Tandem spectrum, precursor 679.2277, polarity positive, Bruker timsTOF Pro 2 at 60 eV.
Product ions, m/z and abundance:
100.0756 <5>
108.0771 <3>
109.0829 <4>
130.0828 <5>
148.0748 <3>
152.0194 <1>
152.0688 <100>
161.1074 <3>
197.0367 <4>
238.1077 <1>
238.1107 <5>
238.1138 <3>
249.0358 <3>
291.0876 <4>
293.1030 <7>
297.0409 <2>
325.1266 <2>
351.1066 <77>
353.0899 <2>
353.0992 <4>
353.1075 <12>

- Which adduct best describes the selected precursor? [2M+Na]+
- Monoisotopic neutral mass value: 328.1190
- Write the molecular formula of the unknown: C15H21ClN2O4
- Index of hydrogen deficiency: 6
- What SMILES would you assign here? C(C)(C)N(CC(=O)O)CC(=O)Nc1cc(C)c(Cl)cc1OC
